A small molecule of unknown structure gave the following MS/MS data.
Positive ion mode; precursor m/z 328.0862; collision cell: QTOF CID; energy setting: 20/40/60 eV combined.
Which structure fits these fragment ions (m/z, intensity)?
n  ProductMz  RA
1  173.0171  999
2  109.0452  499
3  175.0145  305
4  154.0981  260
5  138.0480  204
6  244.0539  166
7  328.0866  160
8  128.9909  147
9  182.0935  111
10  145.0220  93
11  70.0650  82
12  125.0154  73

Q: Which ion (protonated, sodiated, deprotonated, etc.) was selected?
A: [M+H]+
Q: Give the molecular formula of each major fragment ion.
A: 244.0539 C11H12ClFNO2+, 173.0171 C8H7ClFO+, 145.0220 C7H7ClF+, 128.9909 C6H3ClF+, 125.0154 C7H6Cl+, 109.0452 C7H6F+, 70.0650 C4H8N+
Q: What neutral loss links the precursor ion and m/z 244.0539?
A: C3H4N2O
Q: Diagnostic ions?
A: 125.0154 = chlorobenzyl, 109.0452 = fluorobenzyl
Q: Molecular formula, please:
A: C14H15ClFN3O3
Q: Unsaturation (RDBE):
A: 8
Q: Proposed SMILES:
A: Fc1ccc(OC(C)C(=O)NC(C)c2nc(C)no2)c(Cl)c1
